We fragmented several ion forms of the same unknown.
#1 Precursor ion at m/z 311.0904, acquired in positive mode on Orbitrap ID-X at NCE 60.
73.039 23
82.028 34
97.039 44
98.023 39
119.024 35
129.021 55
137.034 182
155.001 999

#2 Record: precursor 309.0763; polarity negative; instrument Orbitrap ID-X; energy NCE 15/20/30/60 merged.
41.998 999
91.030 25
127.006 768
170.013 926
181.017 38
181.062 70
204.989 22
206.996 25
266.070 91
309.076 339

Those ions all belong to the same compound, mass 310.0831 from 311.0904 as [M+H]+; 310.0836 from 309.0763 as [M-H]-.
- Which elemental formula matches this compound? C13H15ClN4O3
- Assign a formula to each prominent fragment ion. from the [M-H]- precursor, 266.070 C12H13ClN3O2-; 181.062 C8H9N2O3-; 170.013 C6H5ClN3O-; 127.006 C5H4ClN2-; 41.998 CNO-
- Tentative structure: CC(C)N1C(=O)CC(NC(=O)Nc2cncc(Cl)c2)C1=O
